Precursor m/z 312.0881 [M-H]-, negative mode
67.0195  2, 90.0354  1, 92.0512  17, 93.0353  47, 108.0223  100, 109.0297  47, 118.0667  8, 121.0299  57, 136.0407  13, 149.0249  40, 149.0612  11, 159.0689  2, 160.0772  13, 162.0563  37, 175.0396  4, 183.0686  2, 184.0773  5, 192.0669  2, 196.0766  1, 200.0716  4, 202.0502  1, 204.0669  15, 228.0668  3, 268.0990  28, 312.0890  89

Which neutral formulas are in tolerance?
C10H15N7O3S (-1.1 ppm), C17H15NO5 (+1.1 ppm), C11H21Cl2N3O3 (-2.0 ppm), C11H16N5O4P (+4.4 ppm), C12H19Cl2F2N3 (+9.5 ppm); 53 CHNOPSFCl formulas within 10 ppm
What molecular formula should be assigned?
C17H15NO5
Determine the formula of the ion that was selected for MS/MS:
C17H14NO5-
Any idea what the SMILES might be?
c12ccccc1OC(C)C(C(=O)Nc1cccc(C(=O)O)c1)O2
MS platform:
Bruker timsTOF Pro 2
CE:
20/40/60 eV combined
CCS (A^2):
175.8
